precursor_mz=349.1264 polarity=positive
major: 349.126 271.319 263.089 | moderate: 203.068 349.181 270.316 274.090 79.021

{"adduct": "[M+Na]+", "candidate_formulas": "C11H19N8O2P (+1.0 ppm), C16H22O7 (+1.9 ppm), C14H24F2O4S (+2.6 ppm), C14H27FO3S2 (-4.2 ppm); 24 CHNOPSFCl formulas within 5 ppm", "formula": "C16H22O7", "fragments": "263.089 C12H16NaO5+, 203.068 C10H12NaO3+", "class": "Organic acids and derivatives > Carboxylic acids and derivatives > Tricarboxylic acids and derivatives", "smiles": "CC=CC(=O)OC1C=CC(O)C(OC(C)=O)CCC(=O)OC1C", "instrument": "Orbitrap ID-X", "collision_energy": "NCE 20"}
